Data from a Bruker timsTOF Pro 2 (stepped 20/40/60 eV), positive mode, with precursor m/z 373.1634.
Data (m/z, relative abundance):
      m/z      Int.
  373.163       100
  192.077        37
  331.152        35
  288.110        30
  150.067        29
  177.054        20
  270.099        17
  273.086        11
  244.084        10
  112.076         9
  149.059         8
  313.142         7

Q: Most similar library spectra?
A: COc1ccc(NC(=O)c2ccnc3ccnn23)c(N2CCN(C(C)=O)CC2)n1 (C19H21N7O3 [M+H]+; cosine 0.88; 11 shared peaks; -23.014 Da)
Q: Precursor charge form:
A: [M+H]+
Q: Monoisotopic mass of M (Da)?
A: 372.1546
Q: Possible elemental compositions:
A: C15H33O4PS2 (+0.9 ppm), C17H20N6O4 (+4.1 ppm), C19H27Cl2FN2 (+7.0 ppm); 92 CHNOPSFCl formulas within 10 ppm
Q: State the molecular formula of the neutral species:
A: C17H20N6O4
Q: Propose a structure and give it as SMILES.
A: COc1ccc(NC(=O)c2cc(O)ncn2)c(N2CCN(C(C)=O)CC2)n1
